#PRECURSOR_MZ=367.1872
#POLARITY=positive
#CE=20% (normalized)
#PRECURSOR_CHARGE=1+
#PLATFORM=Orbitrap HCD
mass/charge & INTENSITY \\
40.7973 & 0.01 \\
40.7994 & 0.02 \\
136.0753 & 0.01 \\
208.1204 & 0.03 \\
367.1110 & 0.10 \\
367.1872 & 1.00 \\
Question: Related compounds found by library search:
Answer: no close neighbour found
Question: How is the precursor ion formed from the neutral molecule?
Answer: [M+H]+
Question: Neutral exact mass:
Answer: 366.1804
Question: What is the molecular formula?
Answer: C19H22N6O2
Question: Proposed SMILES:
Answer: CN(C)c1nc2ccc(NC(=O)c3cncc(N4CCOCC4)c3)cc2[nH]1
Question: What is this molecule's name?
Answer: N-[2-(dimethylamino)-1H-1,3-benzodiazol-5-yl]-5-(morpholin-4-yl)pyridine-3-carboxamide
